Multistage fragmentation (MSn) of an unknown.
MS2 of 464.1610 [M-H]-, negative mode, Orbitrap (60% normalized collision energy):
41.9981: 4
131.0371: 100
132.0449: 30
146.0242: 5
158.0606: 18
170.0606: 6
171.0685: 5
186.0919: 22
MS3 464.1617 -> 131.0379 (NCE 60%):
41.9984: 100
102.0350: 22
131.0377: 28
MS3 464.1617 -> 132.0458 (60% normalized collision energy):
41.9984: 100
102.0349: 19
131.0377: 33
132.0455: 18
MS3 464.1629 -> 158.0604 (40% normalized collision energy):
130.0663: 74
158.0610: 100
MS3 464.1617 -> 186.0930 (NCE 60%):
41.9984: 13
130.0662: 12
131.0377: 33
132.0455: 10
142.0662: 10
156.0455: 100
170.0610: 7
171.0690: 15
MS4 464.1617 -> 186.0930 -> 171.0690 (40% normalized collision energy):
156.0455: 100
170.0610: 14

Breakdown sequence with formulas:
C28H22N3O4- -(C20H17N2O3)-> C8H5NO-
C28H22N3O4- -(C20H16N2O3)-> C8H6NO-
C28H22N3O4- -(C18H14N2O3)-> C10H8NO-
C28H22N3O4- -(C16H10N2O3)-> C12H12NO- -(CH3)-> C11H9NO-
1. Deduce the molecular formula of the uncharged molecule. C28H23N3O4
2. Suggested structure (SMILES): O=C1Nc2ccccc2C1C1CCN(C(=O)c2cccc(N3C(=O)c4ccccc4C3=O)c2)CC1
